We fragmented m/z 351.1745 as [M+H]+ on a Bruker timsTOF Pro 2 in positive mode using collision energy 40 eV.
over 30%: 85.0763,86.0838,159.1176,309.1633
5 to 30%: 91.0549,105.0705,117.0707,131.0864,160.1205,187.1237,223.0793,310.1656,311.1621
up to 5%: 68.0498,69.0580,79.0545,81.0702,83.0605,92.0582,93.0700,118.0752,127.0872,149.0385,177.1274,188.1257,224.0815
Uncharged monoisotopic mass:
350.1664
Candidate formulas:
C18H26N2O3S (+2.3 ppm), C13H27ClN6OS (+4.8 ppm), C16H23FN6S (-4.8 ppm); 54 CHNOPSFCl formulas within 10 ppm
Give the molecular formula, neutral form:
C18H26N2O3S
Functional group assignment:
amide, sulfonamide, benzene ring, piperazine
What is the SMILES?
O=S(=O)(c1ccc(C2CCCCC2)cc1)N1CCN(C(C)=O)CC1
